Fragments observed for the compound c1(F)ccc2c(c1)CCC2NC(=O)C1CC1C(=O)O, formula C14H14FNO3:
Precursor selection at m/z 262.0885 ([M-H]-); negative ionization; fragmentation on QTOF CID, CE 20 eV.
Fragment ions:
5 to 30%: m/z 218.100 [C13H13FNO-]
over 30%: m/z 262.089 [C14H13FNO3-] 133.046 [C9H6F-] 84.046 [C4H6NO-]
Ion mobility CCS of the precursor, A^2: 168.9
